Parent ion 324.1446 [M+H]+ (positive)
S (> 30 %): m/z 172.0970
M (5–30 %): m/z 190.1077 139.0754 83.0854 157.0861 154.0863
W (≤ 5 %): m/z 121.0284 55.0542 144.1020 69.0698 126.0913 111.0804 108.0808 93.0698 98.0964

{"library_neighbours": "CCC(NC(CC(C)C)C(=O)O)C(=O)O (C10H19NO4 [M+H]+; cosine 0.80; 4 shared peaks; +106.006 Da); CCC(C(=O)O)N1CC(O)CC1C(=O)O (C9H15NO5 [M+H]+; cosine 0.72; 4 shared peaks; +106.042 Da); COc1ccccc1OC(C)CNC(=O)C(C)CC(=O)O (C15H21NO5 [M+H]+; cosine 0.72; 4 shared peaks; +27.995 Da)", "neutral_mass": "323.1369", "formula": "C16H21NO6", "groups": "ester, amide, methoxy, benzene ring", "name": "Remetinostat", "smiles": "C(CCCCC(=O)NO)CC(=O)Oc1ccc(C(=O)OC)cc1", "instrument": "Orbitrap ID-X", "collision_energy": "NCE 15%"}
